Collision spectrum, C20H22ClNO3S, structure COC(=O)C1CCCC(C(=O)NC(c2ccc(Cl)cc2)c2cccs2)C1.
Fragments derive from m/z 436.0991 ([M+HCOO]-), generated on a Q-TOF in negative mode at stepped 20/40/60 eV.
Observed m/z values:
strong (>30%): 82.998 358.067 [C19H17ClNO2S-] 358.076 390.096 [C20H21ClNO3S-]
medium (5-30%): 152.073 [C8H10NO2-] 201.073 330.070 340.050 390.110 391.095
Collision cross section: 207.5
